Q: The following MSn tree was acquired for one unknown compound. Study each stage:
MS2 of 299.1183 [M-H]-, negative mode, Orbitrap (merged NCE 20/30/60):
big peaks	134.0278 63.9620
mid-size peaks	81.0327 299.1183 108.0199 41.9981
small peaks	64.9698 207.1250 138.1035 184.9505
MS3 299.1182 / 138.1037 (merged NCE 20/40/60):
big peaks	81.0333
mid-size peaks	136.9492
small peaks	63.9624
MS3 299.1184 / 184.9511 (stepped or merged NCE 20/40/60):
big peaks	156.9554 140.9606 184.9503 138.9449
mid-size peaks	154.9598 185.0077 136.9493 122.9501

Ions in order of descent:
C12H19N4O3S-, minus C5H7NO3S gives C7H12N3-
formula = C12H20N4O3S
smiles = CC(C)(C)n1cc(NC(=O)N2CCS(=O)(=O)CC2)cn1
